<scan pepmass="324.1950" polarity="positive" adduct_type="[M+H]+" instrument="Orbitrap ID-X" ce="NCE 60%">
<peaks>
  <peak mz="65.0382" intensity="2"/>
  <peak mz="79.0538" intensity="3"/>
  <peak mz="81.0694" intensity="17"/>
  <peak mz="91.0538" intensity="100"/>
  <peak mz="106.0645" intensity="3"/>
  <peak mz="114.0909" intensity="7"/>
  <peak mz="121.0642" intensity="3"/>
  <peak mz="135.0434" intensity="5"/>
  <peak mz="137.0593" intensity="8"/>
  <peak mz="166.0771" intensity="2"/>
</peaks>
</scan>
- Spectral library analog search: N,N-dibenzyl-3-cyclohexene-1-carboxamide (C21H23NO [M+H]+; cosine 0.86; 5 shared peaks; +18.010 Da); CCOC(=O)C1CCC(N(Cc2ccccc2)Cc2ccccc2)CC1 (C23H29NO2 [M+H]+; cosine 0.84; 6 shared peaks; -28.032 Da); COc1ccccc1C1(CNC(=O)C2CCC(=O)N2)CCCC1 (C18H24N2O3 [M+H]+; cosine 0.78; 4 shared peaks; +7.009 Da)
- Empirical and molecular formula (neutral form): C21H25NO2
- Note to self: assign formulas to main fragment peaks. 137.0593 C8H9O2+; 91.0538 C7H7+; 81.0694 C6H9+
- Any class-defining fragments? 91.0538 = benzyl/tropylium
- Putative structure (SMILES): O=C(O)C1CCC(N(Cc2ccccc2)Cc2ccccc2)CC1
